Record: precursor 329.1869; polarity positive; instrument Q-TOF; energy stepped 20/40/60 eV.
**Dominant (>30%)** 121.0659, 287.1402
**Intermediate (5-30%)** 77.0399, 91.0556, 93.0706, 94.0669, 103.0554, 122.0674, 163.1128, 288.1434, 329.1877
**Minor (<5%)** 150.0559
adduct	[M+H]+
formula	C19H24N2O3
smiles	Cc1cc(C2(C(=O)NCCc3ccc(OC(C)C)cc3)CC2)on1
